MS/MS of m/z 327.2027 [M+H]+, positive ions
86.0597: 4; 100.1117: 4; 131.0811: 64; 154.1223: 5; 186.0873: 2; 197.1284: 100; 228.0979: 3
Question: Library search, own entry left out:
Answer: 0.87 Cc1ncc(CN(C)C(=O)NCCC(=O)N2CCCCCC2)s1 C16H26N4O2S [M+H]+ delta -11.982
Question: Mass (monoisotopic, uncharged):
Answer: 326.1954
Question: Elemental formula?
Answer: C15H26N4O4
Question: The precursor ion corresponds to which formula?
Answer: C15H27N4O4+
Question: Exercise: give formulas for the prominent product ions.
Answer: 228.0979 C9H14N3O4+; 197.1284 C10H17N2O2+; 154.1223 C9H16NO+; 131.0811 C5H11N2O2+; 100.1117 C6H14N+; 86.0597 C4H8NO+
Question: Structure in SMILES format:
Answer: NC(=O)C1CN(C(=O)NCCC(=O)N2CCCCCC2)CCO1
Question: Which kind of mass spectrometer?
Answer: Orbitrap ID-X
Question: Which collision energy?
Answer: NCE 30%
